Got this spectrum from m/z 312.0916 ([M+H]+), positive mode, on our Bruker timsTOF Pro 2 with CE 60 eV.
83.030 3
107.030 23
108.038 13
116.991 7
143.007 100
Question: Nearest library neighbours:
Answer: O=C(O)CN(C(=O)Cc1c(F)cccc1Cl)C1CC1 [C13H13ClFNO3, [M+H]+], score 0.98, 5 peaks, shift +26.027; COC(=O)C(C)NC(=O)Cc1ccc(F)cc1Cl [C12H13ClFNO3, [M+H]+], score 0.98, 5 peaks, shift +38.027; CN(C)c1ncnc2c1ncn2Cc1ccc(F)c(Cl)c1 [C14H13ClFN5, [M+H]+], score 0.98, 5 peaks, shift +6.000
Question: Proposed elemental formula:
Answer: C14H15ClFN3O2
Question: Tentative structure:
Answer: O=C1NCC2CN(Cc3cc(F)ccc3Cl)CCN2C1=O
